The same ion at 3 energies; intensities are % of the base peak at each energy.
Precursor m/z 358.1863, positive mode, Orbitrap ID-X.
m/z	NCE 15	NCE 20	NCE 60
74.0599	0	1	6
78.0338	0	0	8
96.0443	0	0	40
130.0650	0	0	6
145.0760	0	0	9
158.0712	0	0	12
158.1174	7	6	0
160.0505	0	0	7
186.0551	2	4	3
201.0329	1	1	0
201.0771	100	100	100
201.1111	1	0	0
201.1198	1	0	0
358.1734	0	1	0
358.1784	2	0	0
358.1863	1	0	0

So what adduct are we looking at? [M+H]+. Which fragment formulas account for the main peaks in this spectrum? 201.0771 C10H9N4O+, 158.0712 C9H8N3+, 96.0443 C5H6NO+. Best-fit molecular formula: C18H23N5O3. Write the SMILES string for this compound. Cc1cc(NC(=O)N2CCOC3(CCCOC3)C2)n(-c2ccccn2)n1.
